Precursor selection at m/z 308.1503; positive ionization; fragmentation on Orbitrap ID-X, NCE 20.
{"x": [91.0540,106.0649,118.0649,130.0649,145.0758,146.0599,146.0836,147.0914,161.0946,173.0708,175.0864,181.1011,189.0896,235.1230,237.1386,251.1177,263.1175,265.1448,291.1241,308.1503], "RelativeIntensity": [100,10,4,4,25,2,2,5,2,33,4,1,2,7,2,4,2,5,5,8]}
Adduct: [M+H]+
Formula: C17H17N5O
Smiles: Nc1c(C(=O)NCc2ccccc2)nnn1Cc1ccccc1
